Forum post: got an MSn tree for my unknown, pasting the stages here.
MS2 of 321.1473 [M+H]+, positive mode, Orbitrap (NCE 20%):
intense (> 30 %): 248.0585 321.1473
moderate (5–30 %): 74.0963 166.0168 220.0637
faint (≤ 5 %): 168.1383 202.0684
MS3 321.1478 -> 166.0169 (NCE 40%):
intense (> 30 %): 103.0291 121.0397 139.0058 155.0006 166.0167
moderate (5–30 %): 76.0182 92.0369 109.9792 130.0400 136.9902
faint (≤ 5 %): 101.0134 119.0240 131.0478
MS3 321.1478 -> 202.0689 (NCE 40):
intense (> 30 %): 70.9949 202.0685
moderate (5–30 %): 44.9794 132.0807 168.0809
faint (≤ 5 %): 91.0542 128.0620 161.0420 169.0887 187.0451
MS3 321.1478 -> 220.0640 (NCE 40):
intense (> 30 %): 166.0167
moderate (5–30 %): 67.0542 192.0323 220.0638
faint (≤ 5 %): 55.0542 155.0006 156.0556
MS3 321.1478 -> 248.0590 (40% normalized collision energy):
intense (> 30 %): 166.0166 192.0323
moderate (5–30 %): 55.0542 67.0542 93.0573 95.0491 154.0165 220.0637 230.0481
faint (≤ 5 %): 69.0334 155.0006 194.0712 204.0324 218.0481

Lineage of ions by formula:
C16H22ClN4O+ -(C9H17NO)-> C7H5ClN3+
C16H22ClN4O+ -(C5H11NO)-> C11H11ClN3+
C16H22ClN4O+ -(C4H11N)-> C12H11ClN3O+
{"formula": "C16H21ClN4O", "smiles": "CC(C)N(C)C(=O)C1CCN(c2ncc(C#N)cc2Cl)CC1"}
